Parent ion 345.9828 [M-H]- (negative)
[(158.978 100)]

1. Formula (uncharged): C12H11Cl2N3O3S
2. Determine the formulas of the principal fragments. 158.978 C7H5Cl2-
3. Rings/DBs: 8
4. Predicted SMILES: O=S(=O)(Cc1ccc(Cl)c(Cl)c1)Nc1noc(C2CC2)n1
5. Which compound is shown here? N-(5-cyclopropyl-1,2,4-oxadiazol-3-yl)-1-(3,4-dichlorophenyl)methanesulfonamide
6. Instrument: Bruker timsTOF Pro 2
7. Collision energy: 40 eV
8. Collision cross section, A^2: 176.6
